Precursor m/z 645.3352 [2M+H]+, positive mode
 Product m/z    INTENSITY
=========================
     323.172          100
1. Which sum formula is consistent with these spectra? C15H22N4O4
2. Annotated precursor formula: C30H45N8O8+
3. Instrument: Bruker timsTOF Pro 2
4. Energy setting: 20 eV
5. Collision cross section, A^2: 247.1
